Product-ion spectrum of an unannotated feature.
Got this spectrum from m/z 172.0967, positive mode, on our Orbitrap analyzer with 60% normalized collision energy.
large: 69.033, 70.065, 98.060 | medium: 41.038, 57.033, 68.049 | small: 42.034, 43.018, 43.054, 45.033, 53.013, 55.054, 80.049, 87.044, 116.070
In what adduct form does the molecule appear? [M+H]+
What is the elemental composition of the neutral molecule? C8H13NO3
2D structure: O=C(O)C1CCN(C(=O)CC)C1
